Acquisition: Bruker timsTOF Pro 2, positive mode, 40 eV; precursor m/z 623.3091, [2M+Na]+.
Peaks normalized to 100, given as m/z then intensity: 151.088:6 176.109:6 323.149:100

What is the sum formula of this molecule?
C16H20N4O2
Precursor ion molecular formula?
C32H40N8NaO4+
Assigned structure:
Cc1ccc(C(=O)NCC2CCOC2c2cn[nH]c2)nc1C
